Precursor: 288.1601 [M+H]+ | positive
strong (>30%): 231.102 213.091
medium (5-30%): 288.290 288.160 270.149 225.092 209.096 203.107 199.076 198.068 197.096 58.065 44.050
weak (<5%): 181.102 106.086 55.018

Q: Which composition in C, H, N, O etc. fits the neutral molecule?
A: C17H21NO3
Q: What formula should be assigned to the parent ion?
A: C17H22NO3+
Q: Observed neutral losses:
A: H2O (water) to 270.149
Q: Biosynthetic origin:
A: Alkaloids; Tyrosine alkaloids
Q: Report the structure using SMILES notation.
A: COc1ccc2c3c1OC1CC(O)C=CC31CCN(C)C2
Q: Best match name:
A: galanthamine
Q: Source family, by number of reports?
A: Amaryllidaceae
Q: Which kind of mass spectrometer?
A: Orbitrap ID-X
Q: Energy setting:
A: NCE 30
